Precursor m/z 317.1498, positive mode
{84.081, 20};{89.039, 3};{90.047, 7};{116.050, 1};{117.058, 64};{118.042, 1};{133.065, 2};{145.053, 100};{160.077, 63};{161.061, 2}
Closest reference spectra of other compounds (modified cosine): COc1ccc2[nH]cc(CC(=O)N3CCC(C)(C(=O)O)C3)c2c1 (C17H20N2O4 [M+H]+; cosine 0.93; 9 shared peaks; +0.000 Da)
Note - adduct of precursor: [M+H]+
Deduce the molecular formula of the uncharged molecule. C17H20N2O4
Best-matching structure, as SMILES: COc1ccc2[nH]cc(CC(=O)N3CCCCC3C(=O)O)c2c1
Instrument: Bruker timsTOF Pro 2
Collision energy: 60 eV
Collision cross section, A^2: 174.8
